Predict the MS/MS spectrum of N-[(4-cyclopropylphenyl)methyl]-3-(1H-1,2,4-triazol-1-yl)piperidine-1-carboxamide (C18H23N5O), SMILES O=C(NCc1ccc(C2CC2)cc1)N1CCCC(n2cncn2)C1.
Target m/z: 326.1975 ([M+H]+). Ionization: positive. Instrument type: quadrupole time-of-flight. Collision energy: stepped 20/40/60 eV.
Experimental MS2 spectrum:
|m/z|intensità|assegnazione|
|:-:|:-:|:-:|
|131.0859|100|C10H11+|
|84.0813|65|C5H10N+|
|257.1652|21|C16H21N2O+|
|91.0547|16|C7H7+|
|326.1979|16|C18H24N5O+|
|116.0624|9|C9H8+|
|115.0546|5|C9H7+|
|129.0702|4|C10H9+|
|179.0931|3|C8H11N4O+|
